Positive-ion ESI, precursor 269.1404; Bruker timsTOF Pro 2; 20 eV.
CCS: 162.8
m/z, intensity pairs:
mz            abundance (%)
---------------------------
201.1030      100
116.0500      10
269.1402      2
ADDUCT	[M+H]+
NEUTRAL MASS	268.1324
FRAGMENTS	201.1030 C12H13N2O+, 116.0500 C8H6N+
FORMULA	C15H16N4O
SMILES	N#Cc1ccc(CNC(=O)CCCn2ccnc2)cc1
